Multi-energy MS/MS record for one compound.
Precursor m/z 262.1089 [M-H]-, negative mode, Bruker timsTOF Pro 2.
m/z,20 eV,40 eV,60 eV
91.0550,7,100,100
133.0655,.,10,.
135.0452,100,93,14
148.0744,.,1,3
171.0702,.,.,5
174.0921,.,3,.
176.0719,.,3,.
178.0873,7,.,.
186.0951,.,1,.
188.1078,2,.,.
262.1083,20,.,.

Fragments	91.0550 C7H7-
Formula	C14H17NO4
Smiles	C1C(CC(=O)O)OCCN1C(=O)c1cccc(C)c1
Name	2-[4-(3-methylbenzoyl)morpholin-2-yl]acetic acid
